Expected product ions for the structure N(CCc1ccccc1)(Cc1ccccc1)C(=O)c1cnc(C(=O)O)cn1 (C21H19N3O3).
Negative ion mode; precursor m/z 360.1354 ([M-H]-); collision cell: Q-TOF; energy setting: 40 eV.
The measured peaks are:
121.028 / 1000
120.020 / 772
79.030 / 455
134.036 / 448
182.048 / 303
107.026 / 249
93.010 / 203
183.055 / 162
106.017 / 129
104.051 / 101
140.052 / 87
142.065 / 86
185.074 / 84
116.050 / 82
167.060 / 73
67.030 / 72
184.089 / 68
225.090 / 63
158.060 / 56
CCS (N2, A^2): 197.0
